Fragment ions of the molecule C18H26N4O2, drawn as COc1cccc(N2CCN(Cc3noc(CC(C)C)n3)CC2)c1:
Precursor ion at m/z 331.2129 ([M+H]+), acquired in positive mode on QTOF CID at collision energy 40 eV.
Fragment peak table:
70.065 43 (C4H8N+) | 107.050 10 (C7H7O+) | 134.061 42 (C8H8NO+) | 146.061 4 (C9H8NO+) | 148.075 3 (C9H10NO+) | 150.092 4 (C9H12NO+) | 161.084 6 (C8H9N4+) | 162.092 100 (C10H12NO+) | 175.088 5 (C10H11N2O+) | 177.103 5 (C10H13N2O+) | 189.103 7 (C11H13N2O+) | 190.111 63 (C11H14N2O+) | 203.119 4 (C12H15N2O+) | 204.126 5 (C12H16N2O+) | 205.134 38 (C12H17N2O+)
